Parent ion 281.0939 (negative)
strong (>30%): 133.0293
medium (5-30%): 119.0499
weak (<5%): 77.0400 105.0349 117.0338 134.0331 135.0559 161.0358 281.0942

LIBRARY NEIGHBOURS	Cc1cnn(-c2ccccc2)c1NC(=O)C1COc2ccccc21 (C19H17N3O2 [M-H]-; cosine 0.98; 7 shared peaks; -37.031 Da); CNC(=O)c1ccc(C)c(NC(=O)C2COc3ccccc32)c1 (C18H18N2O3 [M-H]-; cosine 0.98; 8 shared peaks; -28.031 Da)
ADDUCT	[M-H]-
NEUTRAL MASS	282.1004
FORMULA	C16H14N2O3
FRAGMENTS	135.0559 C7H7N2O-, 133.0293 C8H5O2-, 119.0499 C8H7O-
RDBE	11
GROUPS	amide, benzene ring
SMILES	NC(=O)c1cccc(NC(=O)C2COc3ccccc32)c1
INSTRUMENT	Bruker timsTOF Pro 2
COLLISION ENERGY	stepped 20/40/60 eV
CCS	168.8
